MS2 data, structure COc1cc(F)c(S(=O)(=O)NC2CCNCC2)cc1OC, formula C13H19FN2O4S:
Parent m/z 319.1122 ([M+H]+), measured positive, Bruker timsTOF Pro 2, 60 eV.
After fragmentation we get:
{67.055, 3} C5H7+
{77.040, 3}
{82.066, 15} C5H8N+
{84.037, 8}
{84.081, 100} C5H10N+
{95.029, 5} C6H4F+
{97.044, 2} C6H6F+
{110.016, 4} C6H3FO+
{112.033, 10} C6H5FO+
{113.006, 2}
{139.020, 2} C7H4FO2+
{143.050, 3} C7H8FO2+
{171.046, 2}
